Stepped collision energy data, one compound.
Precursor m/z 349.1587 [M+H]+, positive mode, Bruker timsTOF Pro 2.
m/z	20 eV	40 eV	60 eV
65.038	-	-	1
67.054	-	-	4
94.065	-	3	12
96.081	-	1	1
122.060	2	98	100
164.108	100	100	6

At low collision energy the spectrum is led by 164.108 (C10H14NO+); at high energy, 122.060 (C7H8NO+) takes over.
- Assign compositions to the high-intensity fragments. 164.108 C10H14NO+, 122.060 C7H8NO+, 94.065 C6H8N+
- Give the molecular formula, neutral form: C18H24N2O3S
- Any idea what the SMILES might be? Cc1c(C(=O)NCCS(=O)(=O)c2ccccc2)cc(C)n1C(C)C
